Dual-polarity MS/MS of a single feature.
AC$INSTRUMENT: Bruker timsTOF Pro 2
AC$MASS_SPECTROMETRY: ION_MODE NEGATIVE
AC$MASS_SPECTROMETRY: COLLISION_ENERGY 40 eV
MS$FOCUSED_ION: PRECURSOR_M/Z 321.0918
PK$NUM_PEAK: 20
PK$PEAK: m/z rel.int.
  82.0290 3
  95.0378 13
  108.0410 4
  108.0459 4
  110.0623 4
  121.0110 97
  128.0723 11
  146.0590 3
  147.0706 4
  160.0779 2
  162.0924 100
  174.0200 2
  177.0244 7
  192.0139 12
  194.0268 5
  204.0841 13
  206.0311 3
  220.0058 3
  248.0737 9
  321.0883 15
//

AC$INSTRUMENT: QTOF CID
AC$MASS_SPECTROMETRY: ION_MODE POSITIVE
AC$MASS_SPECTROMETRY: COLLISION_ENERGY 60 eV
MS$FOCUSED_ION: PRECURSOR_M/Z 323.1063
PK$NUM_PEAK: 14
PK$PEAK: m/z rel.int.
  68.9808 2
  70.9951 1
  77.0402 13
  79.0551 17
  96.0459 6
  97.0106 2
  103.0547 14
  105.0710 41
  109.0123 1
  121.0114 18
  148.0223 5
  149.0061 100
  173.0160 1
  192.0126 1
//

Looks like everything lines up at 322.0991 from 321.0918 as [M-H]-, 322.0990 from 323.1063 as [M+H]+ neutral.
formula: C15H18N2O4S
fragments: from the [M-H]- precursor, 194.0268 C9H8NO2S-, 162.0924 C10H12NO-, 146.0590 C9H8NO-, 95.0378 C5H5NO-, 82.0290 C4H4NO-
smiles: Cc1cc(CS(=O)(=O)CC(=O)NC(C)c2ccccc2)no1
